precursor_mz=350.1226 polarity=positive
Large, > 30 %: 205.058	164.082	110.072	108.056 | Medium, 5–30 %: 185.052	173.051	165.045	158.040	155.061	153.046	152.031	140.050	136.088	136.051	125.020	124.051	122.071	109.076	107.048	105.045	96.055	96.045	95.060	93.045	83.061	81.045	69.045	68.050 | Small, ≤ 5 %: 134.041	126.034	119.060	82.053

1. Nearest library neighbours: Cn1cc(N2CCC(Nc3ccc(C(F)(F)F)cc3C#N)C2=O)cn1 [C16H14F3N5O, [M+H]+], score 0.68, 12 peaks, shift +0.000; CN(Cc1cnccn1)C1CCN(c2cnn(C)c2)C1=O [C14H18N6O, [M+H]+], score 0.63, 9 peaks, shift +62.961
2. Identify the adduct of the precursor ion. [M+H]+
3. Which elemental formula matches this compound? C16H14F3N5O
4. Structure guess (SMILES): Cn1cc(N2CCC(Nc3ccc(C(F)(F)F)c(C#N)c3)C2=O)cn1
5. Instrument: Bruker timsTOF Pro 2
6. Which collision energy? 60 eV
7. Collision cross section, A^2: 175.1
